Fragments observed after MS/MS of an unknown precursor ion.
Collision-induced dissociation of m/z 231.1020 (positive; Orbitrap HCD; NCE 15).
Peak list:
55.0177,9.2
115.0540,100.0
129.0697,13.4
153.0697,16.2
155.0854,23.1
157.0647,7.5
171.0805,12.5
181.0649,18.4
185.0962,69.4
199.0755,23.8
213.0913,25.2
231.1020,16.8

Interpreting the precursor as [M+H]+ gives M = 231.1020 - 1.0073, i.e. 230.0947 Da.
For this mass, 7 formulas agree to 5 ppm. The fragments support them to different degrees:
C6H16ClFN4O2 +0.6 ppm, 41%
C7H14N6OS -1.1 ppm, 18%
C5H16FN4O3P +1.4 ppm, 62%
C14H14O3 +1.9 ppm, 94%
Best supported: C14H14O3, mass error +1.9 ppm, RDBE 8.
Major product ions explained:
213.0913 C14H13O2+, loss of water (H2O)
199.0755 C13H11O2+, loss of methanol (CH4O)
185.0962 C13H13O+, loss of formic acid (or H2O + CO) (CH2O2)
181.0649 C13H9O+, loss of CH6O2
155.0854 C12H11+, loss of C2H4O3
153.0697 C12H9+, loss of C2H6O3
115.0540 C9H7+, loss of C5H8O3
Pieces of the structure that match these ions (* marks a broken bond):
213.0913 *C(=O)C=C(CC(*)C=Cc1ccccc1)OC
199.0755 *C1=CC(=O)OC(C=Cc2ccccc2)C1
185.0962 *C=C(CC(*)C=Cc1ccccc1)OC
115.0540 *C(*)C=Cc1ccccc1
Compound: Kawain. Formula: C14H14O3. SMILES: COC1=CC(=O)OC(C=Cc2ccccc2)C1.
So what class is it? Phenylpropanoids and polyketides > Kavalactones
Producer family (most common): Piperaceae
